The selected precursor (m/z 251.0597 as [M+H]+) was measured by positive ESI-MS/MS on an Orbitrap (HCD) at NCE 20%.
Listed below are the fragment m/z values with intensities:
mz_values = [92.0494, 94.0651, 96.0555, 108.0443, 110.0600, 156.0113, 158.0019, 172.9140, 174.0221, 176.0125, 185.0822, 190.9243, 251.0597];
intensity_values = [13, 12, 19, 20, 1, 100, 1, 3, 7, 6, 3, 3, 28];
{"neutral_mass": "250.0524", "candidate_formulas": "C10H10N4O2S (-0.1 ppm), C8H12FN2O4P (+2.2 ppm), C5H13F2N2O5P (-2.4 ppm), C6H13ClF2N2O4 (-3.1 ppm), C7H11FN4O3S (-4.7 ppm); 14 CHNOPSFCl formulas within 5 ppm", "formula": "C10H10N4O2S", "precursor_ion": "C10H11N4O2S+", "fragments": "156.0113 C6H6NO2S+; 96.0555 C4H6N3+; 94.0651 C6H8N+; 92.0494 C6H6N+", "class": "Benzene and substituted derivatives / Benzenesulfonamides", "smiles": "Nc1ccc(S(=O)(=O)Nc2ncccn2)cc1", "name": "sulfadiazine"}
